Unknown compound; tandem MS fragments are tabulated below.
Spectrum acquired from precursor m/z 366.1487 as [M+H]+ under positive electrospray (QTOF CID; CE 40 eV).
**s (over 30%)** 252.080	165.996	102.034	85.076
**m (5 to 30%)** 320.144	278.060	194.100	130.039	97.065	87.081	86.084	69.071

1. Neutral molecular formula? C17H23N3O4S
2. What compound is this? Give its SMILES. CCCC(C)(O)C(=O)N1CCN(S(=O)(=O)c2ccc(C#N)cc2)CC1
